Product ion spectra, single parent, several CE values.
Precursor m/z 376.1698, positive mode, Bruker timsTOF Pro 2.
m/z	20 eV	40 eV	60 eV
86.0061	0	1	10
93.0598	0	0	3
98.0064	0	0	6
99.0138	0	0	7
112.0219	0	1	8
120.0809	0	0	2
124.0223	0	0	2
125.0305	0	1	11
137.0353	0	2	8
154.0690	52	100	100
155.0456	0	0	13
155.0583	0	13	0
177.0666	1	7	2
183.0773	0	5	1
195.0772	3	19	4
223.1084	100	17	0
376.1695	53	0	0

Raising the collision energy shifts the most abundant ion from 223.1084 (C11H15N2O3+) to 154.0690 (C8H12NS+).
adduct	[M+H]+
fragments	223.1084 C11H15N2O3+; 195.0772 C9H11N2O3+; 154.0690 C8H12NS+; 125.0305 C6H7NS+; 86.0061 C3H4NS+
formula	C19H25N3O3S
smiles	CCOC(=O)C1=C(C)N(C2CC2)C(=O)NC1c1cnc(C2CCCC2)s1
